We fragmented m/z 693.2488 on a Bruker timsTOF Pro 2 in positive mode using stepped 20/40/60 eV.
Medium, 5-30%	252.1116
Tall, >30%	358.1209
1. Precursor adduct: [2M+Na]+
2. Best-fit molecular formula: C16H21N3O3S
3. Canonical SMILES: Cc1ccc(C)c(CC(=O)Nc2ccn(CCS(C)(=O)=O)n2)c1
